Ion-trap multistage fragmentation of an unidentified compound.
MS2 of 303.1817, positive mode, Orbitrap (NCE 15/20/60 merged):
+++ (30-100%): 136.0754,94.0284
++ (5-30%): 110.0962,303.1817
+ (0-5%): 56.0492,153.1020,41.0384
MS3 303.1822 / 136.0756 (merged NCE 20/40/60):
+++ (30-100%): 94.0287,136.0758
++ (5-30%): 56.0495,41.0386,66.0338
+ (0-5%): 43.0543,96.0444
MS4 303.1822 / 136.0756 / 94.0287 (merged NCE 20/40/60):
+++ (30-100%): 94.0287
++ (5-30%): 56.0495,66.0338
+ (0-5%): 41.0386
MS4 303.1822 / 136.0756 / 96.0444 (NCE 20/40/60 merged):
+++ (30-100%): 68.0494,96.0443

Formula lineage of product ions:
C16H23N4O2+, minus C8H13N3O gives C8H10NO+, minus C3H6 gives C5H4NO+
C16H23N4O2+, minus C8H13N3O gives C8H10NO+, minus C3H4 gives C5H6NO+
{"adduct": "[M+H]+", "formula": "C16H22N4O2", "smiles": "Cc1nc(C2(NC(=O)c3cccn3C(C)C)CCCC2)no1"}
